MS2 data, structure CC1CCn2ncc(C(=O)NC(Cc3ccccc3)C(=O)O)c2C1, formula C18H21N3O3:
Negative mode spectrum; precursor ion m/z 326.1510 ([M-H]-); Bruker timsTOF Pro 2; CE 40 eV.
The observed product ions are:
peak(81.0461, 3) [C4H5N2-]
peak(91.0556, 28) [C7H7-]
peak(103.0557, 18) [C8H7-]
peak(133.0772, 33) [C8H9N2-]
peak(135.0929, 100) [C8H11N2-]
peak(147.0448, 12) [C9H7O2-]
peak(178.0985, 5) [C9H12N3O-]
peak(187.0881, 4) [C11H11N2O-]
peak(190.0990, 2) [C10H12N3O-]
peak(237.1041, 3) [C15H13N2O-]
peak(280.1448, 3) [C17H18N3O-]
peak(326.1534, 2) [C18H20N3O3-]
CCS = 179.1
